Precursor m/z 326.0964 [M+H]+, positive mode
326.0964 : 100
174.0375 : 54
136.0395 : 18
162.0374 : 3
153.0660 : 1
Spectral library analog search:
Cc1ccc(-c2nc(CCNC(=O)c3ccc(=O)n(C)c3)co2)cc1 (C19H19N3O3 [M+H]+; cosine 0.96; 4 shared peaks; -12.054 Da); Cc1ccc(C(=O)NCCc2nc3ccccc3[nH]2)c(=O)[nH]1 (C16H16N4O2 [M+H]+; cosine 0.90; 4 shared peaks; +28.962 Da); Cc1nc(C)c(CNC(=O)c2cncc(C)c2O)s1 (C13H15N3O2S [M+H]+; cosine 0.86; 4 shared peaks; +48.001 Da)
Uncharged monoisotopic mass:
325.0885
Molecular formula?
C17H15N3O2S
Main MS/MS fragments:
174.0375 C10H8NS+, 136.0395 C7H6NO2+
Enter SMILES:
COc1ncccc1C(=O)NCc1cccnc1-c1ccsc1
Which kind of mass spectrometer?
Orbitrap ID-X
Which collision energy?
20% (normalized)
